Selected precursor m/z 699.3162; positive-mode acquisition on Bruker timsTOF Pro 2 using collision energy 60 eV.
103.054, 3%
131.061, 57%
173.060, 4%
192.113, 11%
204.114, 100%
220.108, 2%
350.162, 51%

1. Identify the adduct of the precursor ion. [2M+H]+
2. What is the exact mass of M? 349.1539
3. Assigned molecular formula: C19H19N5O2
4. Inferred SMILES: O=C(Cn1ncc2ccccc21)Nc1cccc(N2CCCNC2=O)c1
